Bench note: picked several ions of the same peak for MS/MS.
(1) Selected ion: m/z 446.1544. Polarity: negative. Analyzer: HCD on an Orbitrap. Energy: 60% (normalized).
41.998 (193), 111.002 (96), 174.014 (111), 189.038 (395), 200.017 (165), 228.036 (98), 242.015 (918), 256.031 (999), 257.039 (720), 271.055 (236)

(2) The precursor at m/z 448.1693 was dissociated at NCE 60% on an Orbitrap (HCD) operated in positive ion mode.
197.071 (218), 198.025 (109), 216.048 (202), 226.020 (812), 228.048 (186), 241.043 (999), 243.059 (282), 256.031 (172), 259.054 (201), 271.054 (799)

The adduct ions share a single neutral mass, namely 447.1617 from 446.1544 as [M-H]-; 447.1620 from 448.1693 as [M+H]+.
{"formula": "C25H25N3O3S", "fragments": "from the [M-H]- precursor, 257.039 C13H9N2O2S-; 256.031 C13H8N2O2S-; 242.015 C12H6N2O2S-; 228.036 C12H8N2OS-; 41.998 CNO-", "smiles": "CCc1cccc(CC)c1NC(=O)Cn1cnc2scc(-c3ccc(OC)cc3)c2c1=O"}
